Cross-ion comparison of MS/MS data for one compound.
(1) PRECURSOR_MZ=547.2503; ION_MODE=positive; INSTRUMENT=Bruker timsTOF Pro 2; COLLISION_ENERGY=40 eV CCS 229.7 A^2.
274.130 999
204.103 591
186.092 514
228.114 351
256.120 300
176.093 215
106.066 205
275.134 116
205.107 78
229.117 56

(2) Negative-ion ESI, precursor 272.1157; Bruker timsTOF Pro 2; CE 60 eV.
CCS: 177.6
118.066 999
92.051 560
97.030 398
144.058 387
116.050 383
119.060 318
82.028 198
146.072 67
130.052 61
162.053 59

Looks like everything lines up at 273.1215 from 547.2503 as [2M+H]+, 273.1230 from 272.1157 as [M-H]- neutral.
formula: C13H15N5O2
fragments: from the [2M+H]+ precursor, 274.130 C13H16N5O2+; 256.120 C13H14N5O+; 204.103 C12H14NO2+; 186.092 C12H12NO+; 176.093 C8H10N5+
smiles: O=C(Nc1ccc(Cc2nnn[nH]2)cc1)C1(O)CCC1
